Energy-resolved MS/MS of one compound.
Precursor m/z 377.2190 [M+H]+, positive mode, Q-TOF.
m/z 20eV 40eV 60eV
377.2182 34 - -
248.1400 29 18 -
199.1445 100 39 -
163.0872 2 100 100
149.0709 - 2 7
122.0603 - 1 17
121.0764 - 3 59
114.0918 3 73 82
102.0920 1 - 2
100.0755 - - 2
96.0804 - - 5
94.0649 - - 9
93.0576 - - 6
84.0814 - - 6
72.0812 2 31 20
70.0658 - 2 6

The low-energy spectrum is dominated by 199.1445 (C10H19N2O2+), the high-energy spectrum by 163.0872 (C9H11N2O+).
What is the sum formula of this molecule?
C19H28N4O4
Propose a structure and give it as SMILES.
CCN(CC(=O)Nc1ccc(NC(C)=O)cc1)CC(=O)N1CCOC(C)C1
